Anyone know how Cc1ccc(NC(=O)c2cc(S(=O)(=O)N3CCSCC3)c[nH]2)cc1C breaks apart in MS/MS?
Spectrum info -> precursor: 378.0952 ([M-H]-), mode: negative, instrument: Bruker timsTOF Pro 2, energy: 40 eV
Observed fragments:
pic 128.989 / 13 <C4H3NO2S-> | pic 211.087 / 3 <C13H11N2O-> | pic 212.095 / 100 <C13H12N2O-> | pic 228.090 / 7 | pic 231.026 / 14 <C8H11N2O2S2-> | pic 276.057 / 9 | pic 378.095 / 31 <C17H20N3O3S2->
